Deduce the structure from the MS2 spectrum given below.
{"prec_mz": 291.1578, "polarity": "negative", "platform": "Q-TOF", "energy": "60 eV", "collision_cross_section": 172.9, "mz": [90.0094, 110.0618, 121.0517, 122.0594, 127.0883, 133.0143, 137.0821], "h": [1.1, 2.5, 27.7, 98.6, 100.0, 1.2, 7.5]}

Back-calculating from [M-H]-, 291.1578 + 1.0073 yields a neutral mass of 292.1651 Da.
Of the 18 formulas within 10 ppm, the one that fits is C13H20N6O2 (+1.0 ppm, RDBE 7).
Given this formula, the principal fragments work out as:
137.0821 C6H9N4-, loss of C7H10N2O2
127.0883 C6H11N2O-, loss of C7H8N4O
122.0594 C7H8NO-, loss of C6H11N5O
121.0517 C5H5N4-, loss of C8H14N2O2
Output: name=N1-[2-(dimethylamino)pyrimidin-5-yl]piperidine-1,3-dicarboxamide; formula=C13H20N6O2; smiles=CN(C)c1ncc(NC(=O)N2CCCC(C(N)=O)C2)cn1
